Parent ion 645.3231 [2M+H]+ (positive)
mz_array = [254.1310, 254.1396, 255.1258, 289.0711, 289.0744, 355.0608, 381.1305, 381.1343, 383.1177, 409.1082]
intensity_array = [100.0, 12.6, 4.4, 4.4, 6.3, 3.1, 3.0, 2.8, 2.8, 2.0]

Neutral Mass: 322.1576
Formula: C14H22N6OS
Fragments: 254.1310 C12H20N3OS+
Smiles: CCCc1nc(NC(=O)N(C)CCn2cnnc2)sc1CC
Instrument: Bruker timsTOF Pro 2
Collision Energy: 40 eV
Ccs: 235.7
